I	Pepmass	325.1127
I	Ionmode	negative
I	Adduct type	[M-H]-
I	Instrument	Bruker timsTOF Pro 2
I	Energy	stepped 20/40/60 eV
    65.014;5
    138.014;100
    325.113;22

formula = C17H18N4OS
groups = nitrile, urea, benzene ring
smiles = Cc1ccccc1C1(NC(=O)Nc2snc(C)c2C#N)CCC1
